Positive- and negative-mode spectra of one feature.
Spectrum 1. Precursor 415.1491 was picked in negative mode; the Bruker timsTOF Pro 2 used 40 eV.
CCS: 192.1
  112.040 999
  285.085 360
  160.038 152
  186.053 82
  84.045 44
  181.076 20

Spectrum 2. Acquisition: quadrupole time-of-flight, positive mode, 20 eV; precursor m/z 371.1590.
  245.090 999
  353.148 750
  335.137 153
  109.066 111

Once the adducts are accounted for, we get 370.1509 from 415.1491 as [M+HCOO]-; 370.1517 from 371.1590 as [M+H]+.
Neutral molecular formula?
C18H21F3N2O3
Peak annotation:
from the [M+H]+ precursor, 353.148 C18H20F3N2O2+, 335.137 C18H18F3N2O+, 245.090 C11H12F3N2O+
Assigned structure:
O=C(CC1(O)CCCC1)NC1CCN(c2ccccc2C(F)(F)F)C1=O
